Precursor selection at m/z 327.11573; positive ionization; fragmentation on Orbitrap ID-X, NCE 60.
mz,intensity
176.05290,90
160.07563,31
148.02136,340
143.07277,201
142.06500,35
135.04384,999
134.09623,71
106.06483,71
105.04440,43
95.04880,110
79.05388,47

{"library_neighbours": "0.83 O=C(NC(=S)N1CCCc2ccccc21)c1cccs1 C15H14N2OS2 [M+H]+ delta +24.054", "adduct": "[M+H]+", "candidate_formulas": "C7H18ClF3N6O3 (+1.1 ppm), C18H18N2O2S (-1.4 ppm), C20H19ClO2 (+3.4 ppm); 32 CHNOPSFCl formulas within 5 ppm", "formula": "C18H18N2O2S", "fragments": "148.02136 C8H6NS+; 135.04384 C8H7O2+; 95.04880 C6H7O+", "smiles": "C1CCc2ccccc2N1C(=S)NC(=O)c1ccccc1OC"}
